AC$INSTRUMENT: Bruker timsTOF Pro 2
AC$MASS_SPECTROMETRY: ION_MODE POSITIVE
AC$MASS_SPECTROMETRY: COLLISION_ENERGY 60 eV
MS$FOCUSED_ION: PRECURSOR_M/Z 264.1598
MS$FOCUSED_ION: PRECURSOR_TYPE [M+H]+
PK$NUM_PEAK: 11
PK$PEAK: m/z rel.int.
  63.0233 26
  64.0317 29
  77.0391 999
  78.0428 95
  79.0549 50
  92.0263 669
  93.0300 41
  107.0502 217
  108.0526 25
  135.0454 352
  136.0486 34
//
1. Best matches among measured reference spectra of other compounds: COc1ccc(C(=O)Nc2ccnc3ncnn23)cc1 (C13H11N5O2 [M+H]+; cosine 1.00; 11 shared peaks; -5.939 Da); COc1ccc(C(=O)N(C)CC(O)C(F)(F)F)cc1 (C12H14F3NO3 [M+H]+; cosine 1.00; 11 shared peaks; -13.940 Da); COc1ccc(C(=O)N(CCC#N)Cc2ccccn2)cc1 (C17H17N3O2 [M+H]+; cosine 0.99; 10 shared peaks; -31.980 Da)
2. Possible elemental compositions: C8H21N7OS (-1.2 ppm), C15H21NO3 (+1.4 ppm), C13H23F2NS (+2.3 ppm), C9H22N5O2P (+5.4 ppm); 8 CHNOPSFCl formulas within 10 ppm
3. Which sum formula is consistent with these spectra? C15H21NO3
4. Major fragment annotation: 135.0454 C8H7O2+, 107.0502 C7H7O+, 92.0263 C6H4O+, 79.0549 C6H7+, 77.0391 C6H5+
5. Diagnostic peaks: 135.0454 = methylenedioxybenzyl or methoxybenzoyl; 77.0391 = phenyl
6. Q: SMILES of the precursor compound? c1cc(C(=O)N2CCCCC2C(C)O)ccc1OC
7. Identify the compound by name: 1-[1-(4-methoxybenzoyl)piperidin-2-yl]ethan-1-ol
